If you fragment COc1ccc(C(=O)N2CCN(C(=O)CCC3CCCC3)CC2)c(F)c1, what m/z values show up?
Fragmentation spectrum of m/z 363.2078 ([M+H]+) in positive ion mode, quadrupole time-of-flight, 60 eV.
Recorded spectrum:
Major [>30%]:
153.035
Moderate [5-30%]:
110.017 / 95.030 / 77.039 / 79.054
Minor [<5%]:
97.045 / 125.041 / 81.070
